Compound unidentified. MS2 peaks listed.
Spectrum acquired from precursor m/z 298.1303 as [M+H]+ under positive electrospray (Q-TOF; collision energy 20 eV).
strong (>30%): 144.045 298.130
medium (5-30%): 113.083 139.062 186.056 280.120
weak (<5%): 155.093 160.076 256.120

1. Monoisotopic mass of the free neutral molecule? 297.1226
2. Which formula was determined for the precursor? C15H16N5O2+
3. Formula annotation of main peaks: 280.120 C15H14N5O+; 256.120 C13H14N5O+; 186.056 C11H8NO2+; 160.076 C10H10NO+; 144.045 C9H6NO+; 139.062 C5H7N4O+; 113.083 C4H9N4+
4. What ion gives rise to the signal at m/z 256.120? C13H14N5O+
5. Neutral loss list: H2O (water) to 280.120
6. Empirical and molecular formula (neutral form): C15H15N5O2
7. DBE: 11
8. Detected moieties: amide; benzene ring
9. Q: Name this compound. N-(4,5-dimethyl-4H-1,2,4-triazol-3-yl)-5-methyl-3-phenyl-1,2-oxazole-4-carboxamide
10. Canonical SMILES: Cc1onc(-c2ccccc2)c1C(=O)Nc1nnc(C)n1C
